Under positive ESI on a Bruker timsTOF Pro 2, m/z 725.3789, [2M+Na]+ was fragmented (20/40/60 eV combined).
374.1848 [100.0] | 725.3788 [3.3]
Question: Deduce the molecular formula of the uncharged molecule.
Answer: C21H25N3O2
Question: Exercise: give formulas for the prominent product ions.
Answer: 374.1848 C21H25N3NaO2+
